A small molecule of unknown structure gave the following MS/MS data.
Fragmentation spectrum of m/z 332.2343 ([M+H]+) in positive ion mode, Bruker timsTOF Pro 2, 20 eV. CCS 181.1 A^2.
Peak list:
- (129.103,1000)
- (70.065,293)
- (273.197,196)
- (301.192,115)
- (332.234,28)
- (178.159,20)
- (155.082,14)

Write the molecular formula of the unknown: C19H29N3O2
Enter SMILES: CNC(=O)C1CCCN1C(=O)NCC(Cc1ccccc1)C(C)C
